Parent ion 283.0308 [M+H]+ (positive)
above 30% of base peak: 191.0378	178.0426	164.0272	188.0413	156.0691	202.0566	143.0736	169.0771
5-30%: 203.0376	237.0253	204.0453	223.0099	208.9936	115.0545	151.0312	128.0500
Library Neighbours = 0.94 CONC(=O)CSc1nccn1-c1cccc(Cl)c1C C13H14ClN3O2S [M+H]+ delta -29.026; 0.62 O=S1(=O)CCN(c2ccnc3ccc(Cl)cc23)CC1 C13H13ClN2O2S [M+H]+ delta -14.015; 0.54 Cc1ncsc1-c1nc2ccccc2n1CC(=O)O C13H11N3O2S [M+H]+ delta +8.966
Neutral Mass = 282.0230
Candidate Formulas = C12H11ClN2O2S (+1.9 ppm), C6H6F3N6O2P (-2.4 ppm), C8H9F3N4S2 (+5.1 ppm), C14H9ClF2O2 (-8.5 ppm); 59 CHNOPSFCl formulas within 10 ppm
Formula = C12H11ClN2O2S
Smiles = Cc1c(Cl)cccc1-n1ccnc1SCC(=O)O
Name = 2-{[1-(3-chloro-2-methylphenyl)-1H-imidazol-2-yl]sulfanyl}acetic acid
Instrument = Bruker timsTOF Pro 2
Collision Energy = 40 eV
Ccs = 158.6
